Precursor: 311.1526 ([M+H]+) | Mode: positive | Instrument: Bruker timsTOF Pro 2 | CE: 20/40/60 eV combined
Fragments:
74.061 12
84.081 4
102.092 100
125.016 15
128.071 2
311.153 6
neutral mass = 310.1448
precursor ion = C16H24ClN2O2+
fragments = 125.016 C7H6Cl+; 102.092 C5H12NO+; 84.081 C5H10N+; 74.061 C3H8NO+
diagnostic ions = 125.016 = chlorobenzyl
formula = C16H23ClN2O2
rdbe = 6
groups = urea; benzene ring; aryl chloride
smiles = CC(C)(CNC(=O)N1CCCOCC1)c1ccccc1Cl
name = N-[2-(2-chlorophenyl)-2-methylpropyl]-1,4-oxazepane-4-carboxamide
